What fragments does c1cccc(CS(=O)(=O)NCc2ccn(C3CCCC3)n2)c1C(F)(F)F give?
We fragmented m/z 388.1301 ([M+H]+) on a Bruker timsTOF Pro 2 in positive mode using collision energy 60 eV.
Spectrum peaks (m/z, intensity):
81.0457 Th / 1.000
159.0425 Th / 0.423 "C8H6F3+"
109.0456 Th / 0.188
149.1082 Th / 0.083
83.0611 Th / 0.027 "C4H7N2+"
139.0360 Th / 0.020
